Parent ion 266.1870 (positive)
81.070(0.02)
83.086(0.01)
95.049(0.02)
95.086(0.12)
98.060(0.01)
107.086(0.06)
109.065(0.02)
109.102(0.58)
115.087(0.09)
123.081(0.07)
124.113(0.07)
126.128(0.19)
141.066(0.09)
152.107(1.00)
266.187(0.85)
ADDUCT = [M+H]+
CANDIDATE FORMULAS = C14H23N3O2 (+2.6 ppm), C12H28NO3P (-3.6 ppm), C13H28ClNO2 (-4.3 ppm), C9H24ClN7 (+5.9 ppm); 7 CHNOPSFCl formulas within 10 ppm
FORMULA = C14H23N3O2
PRECURSOR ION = C14H24N3O2+
FRAGMENTS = 152.107 C9H14NO+, 141.066 C6H9N2O2+, 126.128 C8H16N+, 124.113 C8H14N+, 123.081 C8H11O+, 115.087 C5H11N2O+, 109.102 C8H13+, 95.086 C7H11+
SMILES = O=C1CC(CNC(=O)N2CC3(CCCCC3)C2)CN1
INSTRUMENT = Bruker timsTOF Pro 2
COLLISION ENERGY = 20 eV
CCS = 162.7
